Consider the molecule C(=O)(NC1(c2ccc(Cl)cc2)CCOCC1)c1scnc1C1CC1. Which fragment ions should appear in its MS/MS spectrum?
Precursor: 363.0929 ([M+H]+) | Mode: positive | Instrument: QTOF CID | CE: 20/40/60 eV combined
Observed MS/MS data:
80.0501 (I=0.032) <C5H6N+>
97.0113 (I=0.330)
98.0075 (I=0.171) <C4H4NS+>
113.0175 (I=0.048) <C4H5N2S+>
124.0221 (I=0.275) <C6H6NS+>
125.0180 (I=0.095)
126.0377 (I=0.129) <C6H8NS+>
130.0783 (I=0.032) <C10H10+>
137.0159 (I=0.052) <C8H6Cl+>
141.0123 (I=0.145) <C5H5N2OS+>
151.0327 (I=0.066) <C7H7N2S+>
152.0169 (I=0.503) <C7H6NOS+>
165.0472 (I=0.043) <C10H10Cl+>
169.0436 (I=0.786) <C7H9N2OS+>
195.0578 (I=0.035) <C11H12ClO+>
363.0939 (I=1.000) <C18H20ClN2O2S+>
